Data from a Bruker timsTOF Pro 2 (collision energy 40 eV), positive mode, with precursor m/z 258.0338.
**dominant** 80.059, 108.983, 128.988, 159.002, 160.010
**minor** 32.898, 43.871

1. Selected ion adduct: [M+H-H2O]+
2. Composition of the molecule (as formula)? C11H11ClFNO4
3. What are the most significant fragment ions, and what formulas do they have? 160.010 C7H6ClFO+; 159.002 C7H5ClFO+; 108.983 C6H2Cl+
4. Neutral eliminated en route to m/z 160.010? C4H4NO2
5. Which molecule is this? 3-[2-(3-chloro-4-fluorophenoxy)acetamido]propanoic acid
6. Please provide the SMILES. O=C(O)CCNC(=O)COc1ccc(F)c(Cl)c1
